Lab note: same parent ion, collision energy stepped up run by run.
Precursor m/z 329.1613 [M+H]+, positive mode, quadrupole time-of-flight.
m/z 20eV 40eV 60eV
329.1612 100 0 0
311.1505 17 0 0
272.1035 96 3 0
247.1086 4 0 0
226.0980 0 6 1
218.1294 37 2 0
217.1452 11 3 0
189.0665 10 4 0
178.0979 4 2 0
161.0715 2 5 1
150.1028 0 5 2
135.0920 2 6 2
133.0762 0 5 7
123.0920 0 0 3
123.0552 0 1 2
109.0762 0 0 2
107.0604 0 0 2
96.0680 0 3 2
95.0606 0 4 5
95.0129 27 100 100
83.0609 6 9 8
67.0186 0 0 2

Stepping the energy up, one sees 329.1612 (C17H21N4O3+) lose its lead to 95.0129 (C5H3O2+).
{"fragments": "311.1505 C17H19N4O2+; 272.1035 C14H14N3O3+; 218.1294 C12H16N3O+; 217.1452 C12H17N4+; 95.0129 C5H3O2+", "formula": "C17H20N4O3", "smiles": "Cn1ccnc1C1C(NC(=O)c2ccoc2)CCC(=O)N1C1CC1", "name": "N-[(2R,3R)-1-cyclopropyl-2-(1-methyl-1H-imidazol-2-yl)-6-oxopiperidin-3-yl]furan-3-carboxamide"}
